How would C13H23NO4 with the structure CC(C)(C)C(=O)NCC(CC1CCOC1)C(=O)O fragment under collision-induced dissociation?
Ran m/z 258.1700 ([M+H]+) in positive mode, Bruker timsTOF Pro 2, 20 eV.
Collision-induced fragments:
240.160/999 "C13H22NO3+"
139.076/727 "C8H11O2+"
138.092/330 "C8H12NO+"
102.092/194 "C5H12NO+"
258.171/168 "C13H24NO4+"
156.102/153 "C8H14NO2+"
93.070/140 "C7H9+"
127.076/89 "C7H11O2+"
222.149/59 "C13H20NO2+"
114.092/58 "C6H12NO+"
111.081/38 "C7H11O+"
83.050/36 "C5H7O+"
